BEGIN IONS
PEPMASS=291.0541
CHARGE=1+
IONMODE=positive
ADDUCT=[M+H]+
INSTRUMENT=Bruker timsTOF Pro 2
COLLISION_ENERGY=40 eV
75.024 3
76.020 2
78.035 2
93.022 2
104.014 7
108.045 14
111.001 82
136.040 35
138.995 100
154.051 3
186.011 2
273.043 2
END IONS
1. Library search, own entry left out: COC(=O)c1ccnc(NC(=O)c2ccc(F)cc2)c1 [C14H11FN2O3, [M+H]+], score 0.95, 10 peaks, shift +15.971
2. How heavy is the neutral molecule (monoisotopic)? 290.0458
3. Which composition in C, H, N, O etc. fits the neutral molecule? C14H11ClN2O3
4. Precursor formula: C14H12ClN2O3+
5. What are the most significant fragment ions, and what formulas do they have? 138.995 C7H4ClO+, 136.040 C7H6NO2+, 111.001 C6H4Cl+, 108.045 C6H6NO+, 104.014 C6H2NO+
6. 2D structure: c1cc(C(=O)OC)cc(NC(=O)c2cccc(Cl)c2)n1
